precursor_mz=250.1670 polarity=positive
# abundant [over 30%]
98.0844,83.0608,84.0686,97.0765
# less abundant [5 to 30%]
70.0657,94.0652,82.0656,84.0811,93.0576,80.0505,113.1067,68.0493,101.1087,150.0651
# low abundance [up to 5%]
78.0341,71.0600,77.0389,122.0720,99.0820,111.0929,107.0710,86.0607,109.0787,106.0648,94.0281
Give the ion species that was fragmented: [M+H]+. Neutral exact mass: 249.1590. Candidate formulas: C12H19N5O (+3.1 ppm), C12H27NS2 (+4.9 ppm), C11H23NO5 (+8.4 ppm); 6 CHNOPSFCl formulas within 10 ppm. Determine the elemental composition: C12H19N5O. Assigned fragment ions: 98.0844 C5H10N2+; 97.0765 C5H9N2+; 94.0652 C6H8N+; 84.0811 C5H10N+; 84.0686 C4H8N2+; 83.0608 C4H7N2+; 82.0656 C5H8N+; 70.0657 C4H8N+. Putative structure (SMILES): n1nn(CC(=O)N2CCNC(C)C2)cc1C1CC1. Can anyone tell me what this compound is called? 2-(4-cyclopropyl-1H-1,2,3-triazol-1-yl)-1-(3-methylpiperazin-1-yl)ethan-1-one. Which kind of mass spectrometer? Bruker timsTOF Pro 2. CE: 60 eV. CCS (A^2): 163.4.
